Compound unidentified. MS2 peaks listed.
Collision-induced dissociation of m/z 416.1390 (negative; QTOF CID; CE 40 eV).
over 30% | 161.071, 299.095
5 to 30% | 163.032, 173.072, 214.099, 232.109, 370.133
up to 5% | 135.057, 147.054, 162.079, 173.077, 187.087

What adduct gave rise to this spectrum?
[M+HCOO]-
Molecular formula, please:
C20H22ClN3O2
Give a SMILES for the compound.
NC(=O)CCNC(=O)c1cccc(NC2CC(c3ccccc3Cl)C2)c1
